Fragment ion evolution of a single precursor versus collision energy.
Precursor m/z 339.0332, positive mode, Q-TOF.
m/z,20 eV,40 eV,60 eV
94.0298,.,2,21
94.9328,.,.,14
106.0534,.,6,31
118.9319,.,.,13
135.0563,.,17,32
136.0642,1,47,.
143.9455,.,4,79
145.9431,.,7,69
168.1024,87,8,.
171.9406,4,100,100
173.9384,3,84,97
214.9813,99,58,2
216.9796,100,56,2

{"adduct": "[M+H]+", "fragments": "214.9813 C7H8BrN2O+; 171.9406 C5H3BrNO+; 168.1024 C9H14NO2+; 143.9455 C4H3BrN+; 136.0642 C7H8N2O+; 135.0563 C7H7N2O+; 106.0534 C6H6N2+; 94.0298 C5H4NO+", "formula": "C14H15BrN2O3", "smiles": "COc1ccccc1OCCNC(=O)c1cc(Br)c[nH]1", "name": "4-bromo-N-[2-(2-methoxyphenoxy)ethyl]-1H-pyrrole-2-carboxamide"}
